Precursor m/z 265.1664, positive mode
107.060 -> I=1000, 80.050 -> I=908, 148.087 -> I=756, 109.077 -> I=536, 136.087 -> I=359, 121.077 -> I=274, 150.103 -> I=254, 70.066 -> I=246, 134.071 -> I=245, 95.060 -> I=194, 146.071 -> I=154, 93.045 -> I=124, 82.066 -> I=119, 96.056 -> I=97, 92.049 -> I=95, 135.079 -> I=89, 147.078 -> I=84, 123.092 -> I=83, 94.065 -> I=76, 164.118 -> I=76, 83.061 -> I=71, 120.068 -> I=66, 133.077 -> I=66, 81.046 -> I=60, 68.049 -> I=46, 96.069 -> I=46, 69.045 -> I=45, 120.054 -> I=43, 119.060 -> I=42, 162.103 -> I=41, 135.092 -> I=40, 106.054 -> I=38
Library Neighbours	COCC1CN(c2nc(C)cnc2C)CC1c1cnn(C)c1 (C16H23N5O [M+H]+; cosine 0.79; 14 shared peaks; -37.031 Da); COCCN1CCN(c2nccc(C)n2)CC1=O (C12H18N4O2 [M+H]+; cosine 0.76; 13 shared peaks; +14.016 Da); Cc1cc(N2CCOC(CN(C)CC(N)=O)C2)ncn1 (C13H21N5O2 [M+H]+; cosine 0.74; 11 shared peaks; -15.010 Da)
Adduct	[M+H]+
Candidate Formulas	C13H20N4O2 (+1.9 ppm), C10H21FN4O3 (-2.4 ppm), C13H28OS2 (+3.7 ppm), C8H21ClN8 (+5.1 ppm), C12H24O6 (+6.9 ppm); 7 CHNOPSFCl formulas within 10 ppm
Formula	C13H20N4O2
Fragments	148.087 C8H10N3+, 107.060 C6H7N2+, 80.050 C5H6N+
Smiles	COCCN1CCN(c2nc(C)cnc2C)CC1=O
Instrument	Bruker timsTOF Pro 2
Collision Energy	60 eV
Ccs	165.4
